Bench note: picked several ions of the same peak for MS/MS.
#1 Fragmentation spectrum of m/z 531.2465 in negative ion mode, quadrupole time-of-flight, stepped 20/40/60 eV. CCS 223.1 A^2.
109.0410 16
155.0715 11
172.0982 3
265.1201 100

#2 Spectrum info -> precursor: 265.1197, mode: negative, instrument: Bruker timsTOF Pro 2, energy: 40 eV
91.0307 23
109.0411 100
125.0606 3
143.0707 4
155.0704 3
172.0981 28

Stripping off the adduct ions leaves 266.1269 from 531.2465 as [2M-H]-, 266.1270 from 265.1197 as [M-H]-.
{"formula": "C13H18N2O4", "fragments": "from the [M-H]- precursor, 172.0981 C8H14NO3-; 143.0707 C7H11O3-; 125.0606 C7H9O2-; 109.0411 C5H5N2O-; 91.0307 C5H3N2-", "smiles": "O=C(NCC(C(=O)O)C1CCOCC1)c1ccc[nH]1"}
